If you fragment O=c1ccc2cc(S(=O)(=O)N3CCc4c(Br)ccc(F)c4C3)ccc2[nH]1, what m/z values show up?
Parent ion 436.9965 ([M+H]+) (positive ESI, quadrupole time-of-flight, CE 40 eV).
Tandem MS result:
118.064 5
128.048 36
128.052 15
145.053 72
146.062 22
161.044 5
161.047 5
161.050 8
162.055 100
210.018 5
210.025 6
227.982 39
229.978 51
229.994 7
436.996 11
CCS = 183.6
